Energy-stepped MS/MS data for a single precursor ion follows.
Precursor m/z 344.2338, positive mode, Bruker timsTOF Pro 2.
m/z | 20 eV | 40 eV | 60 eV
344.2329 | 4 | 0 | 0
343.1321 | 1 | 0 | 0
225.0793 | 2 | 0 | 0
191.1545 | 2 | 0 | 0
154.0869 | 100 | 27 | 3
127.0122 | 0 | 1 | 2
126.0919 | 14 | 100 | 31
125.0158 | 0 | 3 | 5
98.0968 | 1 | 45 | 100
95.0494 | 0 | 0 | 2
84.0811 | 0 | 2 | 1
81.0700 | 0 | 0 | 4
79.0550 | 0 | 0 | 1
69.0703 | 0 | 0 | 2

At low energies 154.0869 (C8H12NO2+) dominates the spectrum; 98.0968 (C6H12N+) does so at high energies.
{"adduct": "[M+H]+", "formula": "C20H29N3O2", "smiles": "Cc1ccccc1NC1CCN(C(=O)CN2CCCCCC2=O)CC1"}
